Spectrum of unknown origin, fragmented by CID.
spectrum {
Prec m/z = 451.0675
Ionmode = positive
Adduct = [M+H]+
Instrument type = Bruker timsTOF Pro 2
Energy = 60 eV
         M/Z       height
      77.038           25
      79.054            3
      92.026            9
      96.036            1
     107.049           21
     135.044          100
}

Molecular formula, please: C20H20BrFN2O4
Best-matching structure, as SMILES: COc1ccc(C(=O)N2CCN(C(=O)COc3ccc(Br)cc3F)CC2)cc1
